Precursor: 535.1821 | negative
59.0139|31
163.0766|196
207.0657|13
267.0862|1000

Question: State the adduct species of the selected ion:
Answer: [M-H]-
Question: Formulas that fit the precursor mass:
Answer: C26H32O12 (0.0 ppm), C18H34ClFN4O11 (-0.5 ppm), C21H34F5N2O4PS (-0.6 ppm); 253 CHNOPSFCl formulas within 5 ppm
Question: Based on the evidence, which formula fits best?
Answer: C26H32O12
Question: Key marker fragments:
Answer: 59.0139 = acetate or sugar cross-ring ion
Question: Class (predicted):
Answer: Organooxygen compounds / Carbohydrates and carbohydrate conjugates
Question: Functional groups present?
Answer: ester, phenol, alcohol, glycoside, benzene ring
Question: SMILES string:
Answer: O(C(C)=O)C(C)C(O)(Cc1ccc(O)cc1)C(=O)OCc1ccc(OC2OC(CO)C(O)C(O)C2O)cc1
Question: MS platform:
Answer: Orbitrap ID-X
Question: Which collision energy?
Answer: 20% (normalized)
